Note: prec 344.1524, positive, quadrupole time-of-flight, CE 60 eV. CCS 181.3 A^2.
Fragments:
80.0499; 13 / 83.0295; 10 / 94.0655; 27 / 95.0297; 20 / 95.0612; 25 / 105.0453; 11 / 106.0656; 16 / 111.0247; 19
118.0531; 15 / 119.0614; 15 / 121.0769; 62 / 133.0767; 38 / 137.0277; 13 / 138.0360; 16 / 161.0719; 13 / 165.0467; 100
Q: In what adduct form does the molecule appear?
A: [M+H]+
Q: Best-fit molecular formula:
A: C17H18FN5O2
Q: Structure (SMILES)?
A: CN1C(=O)CC(CNc2nc3cc(F)ccc3o2)C1c1cnn(C)c1
